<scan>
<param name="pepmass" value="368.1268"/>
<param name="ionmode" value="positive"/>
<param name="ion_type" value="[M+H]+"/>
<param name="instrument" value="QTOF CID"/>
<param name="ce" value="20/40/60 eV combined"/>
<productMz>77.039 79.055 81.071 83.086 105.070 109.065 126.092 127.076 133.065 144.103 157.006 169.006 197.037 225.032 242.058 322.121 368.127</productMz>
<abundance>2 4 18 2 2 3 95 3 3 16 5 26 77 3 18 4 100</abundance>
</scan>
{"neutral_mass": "367.1187", "candidate_formulas": "C18H22ClNO5 (+2.4 ppm), C24H17NO3 (-3.6 ppm), C11H22ClF4N5S (-6.9 ppm), C13H20ClF2N5O3 (-7.5 ppm); 98 CHNOPSFCl formulas within 10 ppm", "formula": "C18H22ClNO5", "fragments": "242.058 C11H13ClNO3+, 197.037 C10H10ClO2+, 169.006 C8H6ClO2+, 157.006 C7H6ClO2+, 144.103 C7H14NO2+, 126.092 C7H12NO+, 81.071 C6H9+, 79.055 C6H7+", "smiles": "O=C(Cc1cc(Cl)c2c(c1)OCCCO2)NC1CCC(C(=O)O)CC1"}
